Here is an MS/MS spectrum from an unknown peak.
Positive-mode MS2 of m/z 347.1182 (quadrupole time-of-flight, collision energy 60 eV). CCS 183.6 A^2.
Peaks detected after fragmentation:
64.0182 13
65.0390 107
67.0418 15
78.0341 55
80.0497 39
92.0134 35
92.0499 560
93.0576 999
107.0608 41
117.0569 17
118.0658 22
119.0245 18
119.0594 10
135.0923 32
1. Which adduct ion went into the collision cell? [M+H]+
2. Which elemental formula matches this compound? C16H18N4O3S
3. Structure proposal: CCc1noc2ncc(S(=O)(=O)N(CC)Cc3ccccn3)cc12
